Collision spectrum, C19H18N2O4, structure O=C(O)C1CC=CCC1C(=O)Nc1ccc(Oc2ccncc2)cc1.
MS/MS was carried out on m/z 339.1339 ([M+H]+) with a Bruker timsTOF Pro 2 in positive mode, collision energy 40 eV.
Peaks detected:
187.0873; 50 C11H11N2O+
267.0777; 76 C15H11N2O3+
285.0881; 100 C15H13N2O4+
321.1245; 22 C19H17N2O3+
339.1353; 62 C19H19N2O4+
Ion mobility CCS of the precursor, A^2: 192.2
